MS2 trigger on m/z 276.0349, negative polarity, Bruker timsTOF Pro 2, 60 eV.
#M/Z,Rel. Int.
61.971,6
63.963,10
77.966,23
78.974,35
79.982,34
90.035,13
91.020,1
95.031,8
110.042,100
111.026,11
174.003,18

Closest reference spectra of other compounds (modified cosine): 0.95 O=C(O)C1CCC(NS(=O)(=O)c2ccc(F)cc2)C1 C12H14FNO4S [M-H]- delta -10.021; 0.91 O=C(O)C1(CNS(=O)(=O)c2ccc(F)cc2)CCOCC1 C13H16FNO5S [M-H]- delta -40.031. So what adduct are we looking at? [M-H]-. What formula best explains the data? C10H12FNO5S. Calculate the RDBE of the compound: 5. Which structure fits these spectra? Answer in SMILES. CC(O)(CNS(=O)(=O)c1ccc(F)cc1)C(=O)O.
